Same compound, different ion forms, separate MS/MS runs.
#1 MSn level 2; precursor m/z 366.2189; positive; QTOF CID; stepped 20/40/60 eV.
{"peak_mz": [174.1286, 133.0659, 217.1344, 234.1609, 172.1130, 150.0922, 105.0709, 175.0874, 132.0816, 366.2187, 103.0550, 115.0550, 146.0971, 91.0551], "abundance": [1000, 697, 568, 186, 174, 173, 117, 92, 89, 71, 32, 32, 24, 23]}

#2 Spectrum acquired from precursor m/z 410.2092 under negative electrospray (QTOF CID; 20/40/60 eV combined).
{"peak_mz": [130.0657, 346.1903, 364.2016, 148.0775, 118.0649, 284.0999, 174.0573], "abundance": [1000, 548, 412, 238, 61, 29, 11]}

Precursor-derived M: 365.2116 from 366.2189 as [M+H]+, 365.2110 from 410.2092 as [M+HCOO]-.
Formula: C22H27N3O2
Fragments: from the [M+H]+ precursor, 234.1609 C13H20N3O+; 217.1344 C13H17N2O+; 174.1286 C12H16N+; 172.1130 C12H14N+; 133.0659 C9H9O+
Name: 3-[(1R,2S)-2-hydroxy-2,3-dihydro-1H-inden-1-yl]-1-{1-[3-(pyrrolidin-1-yl)phenyl]ethyl}urea
Smiles: CC(NC(=O)NC1c2ccccc2CC1O)c1cccc(N2CCCC2)c1
